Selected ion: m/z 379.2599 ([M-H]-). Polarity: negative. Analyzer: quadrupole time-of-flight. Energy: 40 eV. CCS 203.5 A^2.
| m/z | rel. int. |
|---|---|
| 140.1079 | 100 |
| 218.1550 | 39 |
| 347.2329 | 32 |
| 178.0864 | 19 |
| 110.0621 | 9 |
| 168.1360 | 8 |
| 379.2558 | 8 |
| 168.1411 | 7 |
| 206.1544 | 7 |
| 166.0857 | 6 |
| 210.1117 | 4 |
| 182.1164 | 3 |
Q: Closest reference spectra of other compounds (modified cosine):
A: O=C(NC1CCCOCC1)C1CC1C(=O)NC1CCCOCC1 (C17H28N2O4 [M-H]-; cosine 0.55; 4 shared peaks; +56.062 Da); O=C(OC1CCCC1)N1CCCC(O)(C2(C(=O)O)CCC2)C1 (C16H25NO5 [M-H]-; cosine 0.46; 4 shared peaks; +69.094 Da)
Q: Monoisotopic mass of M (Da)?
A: 380.2675
Q: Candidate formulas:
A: C21H36N2O4 (-0.9 ppm), C21H42ClFS (-2.1 ppm), C22H37FN2S (+2.7 ppm), C19H35F3N2O2 (+5.6 ppm), C22H34F2N2O (+8.6 ppm); 26 CHNOPSFCl formulas within 10 ppm
Q: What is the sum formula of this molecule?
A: C21H36N2O4
Q: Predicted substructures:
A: amide, alcohol, methoxy, piperidine
Q: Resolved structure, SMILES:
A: CCC1(C(=O)N2CCC(O)(CNC(=O)C3(CCOC)CC3)CC2)CCCC1
